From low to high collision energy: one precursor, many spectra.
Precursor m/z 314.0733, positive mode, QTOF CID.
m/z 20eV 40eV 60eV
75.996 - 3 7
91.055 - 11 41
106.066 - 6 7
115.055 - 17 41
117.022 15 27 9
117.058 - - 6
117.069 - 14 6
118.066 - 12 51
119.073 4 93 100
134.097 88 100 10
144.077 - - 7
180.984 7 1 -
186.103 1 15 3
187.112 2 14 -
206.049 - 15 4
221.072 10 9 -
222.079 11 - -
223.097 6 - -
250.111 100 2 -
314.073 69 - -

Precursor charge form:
[M+H]+
Neutral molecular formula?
C13H16ClN3O2S
Write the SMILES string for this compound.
CCc1cccc(C)c1NS(=O)(=O)c1c(Cl)cnn1C
Exam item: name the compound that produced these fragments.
4-chloro-N-(2-ethyl-6-methylphenyl)-1-methyl-1H-pyrazole-5-sulfonamide
